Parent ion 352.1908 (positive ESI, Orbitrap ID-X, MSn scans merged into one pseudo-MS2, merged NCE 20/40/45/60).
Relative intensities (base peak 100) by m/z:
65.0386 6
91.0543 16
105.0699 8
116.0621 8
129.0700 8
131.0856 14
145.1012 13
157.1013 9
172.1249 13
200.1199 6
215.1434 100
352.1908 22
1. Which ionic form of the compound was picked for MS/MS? [M+H]+
2. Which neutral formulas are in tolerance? C13H27FN5O3P (-0.1 ppm), C22H25NO3 (+0.2 ppm), C20H27F2NS (+0.8 ppm), C10H25F4N7S (+2.0 ppm), C14H29N3O5S (+2.1 ppm); 20 CHNOPSFCl formulas within 5 ppm
3. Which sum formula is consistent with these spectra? C22H25NO3
4. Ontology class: Anilides
5. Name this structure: 4-{[(5,5,8,8-Tetramethyl-5,6,7,8-tetrahydronaphthalen-2-yl)carbonyl]amino}benzoic acid
6. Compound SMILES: CC1(C)CCC(C)(C)c2cc(C(=O)Nc3ccc(C(=O)O)cc3)ccc21
